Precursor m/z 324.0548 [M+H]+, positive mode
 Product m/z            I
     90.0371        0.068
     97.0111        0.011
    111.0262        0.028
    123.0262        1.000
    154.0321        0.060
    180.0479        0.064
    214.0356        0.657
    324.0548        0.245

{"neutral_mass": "323.0472", "formula": "C15H17NOS3", "smiles": "O=C(Cc1cccs1)N1CCSC(c2cccs2)CC1", "instrument": "Orbitrap ID-X", "collision_energy": "15% (normalized)"}
